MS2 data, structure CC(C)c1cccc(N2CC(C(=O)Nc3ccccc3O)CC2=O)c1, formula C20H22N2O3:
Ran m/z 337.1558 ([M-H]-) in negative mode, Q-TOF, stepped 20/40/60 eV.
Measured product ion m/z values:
337.154 100
228.103 21
202.050 51
190.050 89
158.061 19
146.061 19
118.030 48
108.045 79
